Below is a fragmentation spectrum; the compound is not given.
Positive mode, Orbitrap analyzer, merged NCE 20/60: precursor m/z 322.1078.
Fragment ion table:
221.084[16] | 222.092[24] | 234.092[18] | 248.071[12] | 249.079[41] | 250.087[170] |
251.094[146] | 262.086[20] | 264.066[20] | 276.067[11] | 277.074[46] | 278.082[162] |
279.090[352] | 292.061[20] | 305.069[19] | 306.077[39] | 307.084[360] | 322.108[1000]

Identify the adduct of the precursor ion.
[M]+
Calculated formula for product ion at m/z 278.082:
C17H12NO3+
Detected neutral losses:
CH3 (a methyl radical) to 307.084
What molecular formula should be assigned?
C19H16NO4+
Chemical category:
Alkaloids and derivatives > Protoberberine alkaloids and derivatives
Molecular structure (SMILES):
COc1cc2c(cc1O)CC[n+]1cc3c4c(ccc3cc1-2)OCO4
Name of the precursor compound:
Groenlandicine
